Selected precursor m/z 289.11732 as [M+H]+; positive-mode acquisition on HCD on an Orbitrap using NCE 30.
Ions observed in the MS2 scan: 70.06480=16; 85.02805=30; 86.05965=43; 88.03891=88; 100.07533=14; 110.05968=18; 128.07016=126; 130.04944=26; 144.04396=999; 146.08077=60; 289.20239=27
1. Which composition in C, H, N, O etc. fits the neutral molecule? C15H16N2O4
2. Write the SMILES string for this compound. O=C(O)CC1CN(C(=O)c2cc3ccccc3[nH]2)CCO1
